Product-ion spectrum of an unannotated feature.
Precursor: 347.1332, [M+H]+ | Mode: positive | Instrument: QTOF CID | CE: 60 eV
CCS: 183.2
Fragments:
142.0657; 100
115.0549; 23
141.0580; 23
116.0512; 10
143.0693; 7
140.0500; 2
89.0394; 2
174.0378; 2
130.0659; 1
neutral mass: 346.1252
precursor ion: C20H19N4S+
fragments: 142.0657 C10H8N+, 141.0580 C10H7N+
formula: C20H18N4S
rdbe: 14
groups: thioether, benzene ring, pyridine
smiles: Cc1cccc(-c2nnc(SCc3cccc4cccnc34)n2C)c1
